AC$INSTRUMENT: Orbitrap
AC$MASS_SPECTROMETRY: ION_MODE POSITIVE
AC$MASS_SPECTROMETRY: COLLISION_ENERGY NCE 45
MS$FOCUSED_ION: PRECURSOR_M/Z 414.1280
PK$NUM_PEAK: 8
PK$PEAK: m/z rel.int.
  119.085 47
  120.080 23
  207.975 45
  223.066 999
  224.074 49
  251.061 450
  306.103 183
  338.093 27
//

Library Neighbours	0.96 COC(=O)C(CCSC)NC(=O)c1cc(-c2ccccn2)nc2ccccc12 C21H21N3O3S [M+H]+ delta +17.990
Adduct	[M+H]+
Candidate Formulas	C21H20FN3O3S (-0.5 ppm), C32H15N (+0.7 ppm), C9H20F5N9S2 (+1.0 ppm), C14H24ClN3O9 (+1.5 ppm), C26H17F2NO2 (-4.9 ppm); 88 CHNOPSFCl formulas within 5 ppm
Formula	C21H20FN3O3S
Smiles	COC(=O)C(CCSC)NC(=O)c1cc(-c2ccccn2)nc2cc(F)ccc12
